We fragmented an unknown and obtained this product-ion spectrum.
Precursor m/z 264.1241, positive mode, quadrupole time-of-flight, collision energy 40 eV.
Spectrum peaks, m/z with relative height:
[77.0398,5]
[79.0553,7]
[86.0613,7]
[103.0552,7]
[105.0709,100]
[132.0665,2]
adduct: [M+H]+
formula: C14H17NO4
smiles: C(=O)(O)C1OCCC1NC(=O)C(C)c1ccccc1
